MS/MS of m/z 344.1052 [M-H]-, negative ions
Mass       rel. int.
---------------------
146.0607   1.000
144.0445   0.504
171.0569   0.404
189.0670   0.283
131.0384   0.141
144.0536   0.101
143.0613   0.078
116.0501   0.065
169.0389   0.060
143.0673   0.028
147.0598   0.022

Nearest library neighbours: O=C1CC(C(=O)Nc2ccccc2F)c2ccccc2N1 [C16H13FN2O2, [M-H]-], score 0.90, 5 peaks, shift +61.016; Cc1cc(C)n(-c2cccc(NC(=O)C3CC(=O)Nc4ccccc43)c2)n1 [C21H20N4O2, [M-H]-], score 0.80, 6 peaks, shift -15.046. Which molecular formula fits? C17H19N3O3S. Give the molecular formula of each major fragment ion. 189.0670 C10H9N2O2-, 171.0569 C10H7N2O-, 169.0389 C10H5N2O-, 146.0607 C9H8NO-, 143.0613 C9H7N2-, 131.0384 C8H5NO-, 116.0501 C8H6N-. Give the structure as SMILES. CC(C(=O)NC1CCCc2[nH]c(=O)c(C(N)=O)cc21)c1cccs1. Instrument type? Bruker timsTOF Pro 2. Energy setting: 60 eV. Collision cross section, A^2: 184.9.
